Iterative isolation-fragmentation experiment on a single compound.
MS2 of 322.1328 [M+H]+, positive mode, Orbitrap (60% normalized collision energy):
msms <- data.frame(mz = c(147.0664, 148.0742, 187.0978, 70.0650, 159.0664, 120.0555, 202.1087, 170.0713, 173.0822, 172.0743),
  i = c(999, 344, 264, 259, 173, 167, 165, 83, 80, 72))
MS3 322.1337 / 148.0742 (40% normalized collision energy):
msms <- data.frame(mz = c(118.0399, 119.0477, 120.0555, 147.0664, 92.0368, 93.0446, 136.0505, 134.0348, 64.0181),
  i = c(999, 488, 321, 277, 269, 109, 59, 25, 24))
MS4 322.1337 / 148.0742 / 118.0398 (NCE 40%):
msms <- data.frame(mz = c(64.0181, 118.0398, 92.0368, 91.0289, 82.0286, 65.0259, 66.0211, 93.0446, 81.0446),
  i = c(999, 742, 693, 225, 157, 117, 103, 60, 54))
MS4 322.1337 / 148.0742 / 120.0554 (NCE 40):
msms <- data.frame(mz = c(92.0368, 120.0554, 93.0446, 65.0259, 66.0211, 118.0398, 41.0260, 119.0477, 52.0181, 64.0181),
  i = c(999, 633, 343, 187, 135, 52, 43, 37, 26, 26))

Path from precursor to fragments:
C14H20N5O2S+, minus C7H12NO2S gives C7H8N4+, minus CH4N gives C6H4N3+
C14H20N5O2S+, minus C7H12NO2S gives C7H8N4+, minus CH2N gives C6H6N3+
Neutral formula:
C14H19N5O2S
Candidate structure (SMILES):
c1(N2CCC(N(C)S(=O)(=O)C3CC3)C2)ncnc2[nH]ccc12
